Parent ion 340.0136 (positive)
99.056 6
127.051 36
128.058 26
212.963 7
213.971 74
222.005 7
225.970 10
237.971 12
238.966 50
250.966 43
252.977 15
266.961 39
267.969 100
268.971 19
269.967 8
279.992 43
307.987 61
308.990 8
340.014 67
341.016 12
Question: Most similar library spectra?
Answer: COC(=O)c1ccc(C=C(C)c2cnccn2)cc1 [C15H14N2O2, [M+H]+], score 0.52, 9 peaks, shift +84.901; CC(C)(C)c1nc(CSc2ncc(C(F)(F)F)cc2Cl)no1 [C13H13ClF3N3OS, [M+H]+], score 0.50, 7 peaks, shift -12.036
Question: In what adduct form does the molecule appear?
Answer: [M+H]+
Question: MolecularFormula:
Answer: C11H9ClF3N3O2S
Question: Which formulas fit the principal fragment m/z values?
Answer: 307.987 C10H6ClF3N3OS+, 279.992 C9H6ClF3N3S+, 225.970 C7H4ClF3NS+, 213.971 C6H4ClF3NS+, 212.963 C6H3ClF3NS+, 128.058 C5H8N2O2+, 127.051 C5H7N2O2+, 99.056 C4H7N2O+
Question: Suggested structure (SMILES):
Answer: COCc1nc(CSc2ncc(C(F)(F)F)cc2Cl)no1
Question: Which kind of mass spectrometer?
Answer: Bruker timsTOF Pro 2
Question: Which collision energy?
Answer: 20 eV
Question: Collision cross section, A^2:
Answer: 164.4
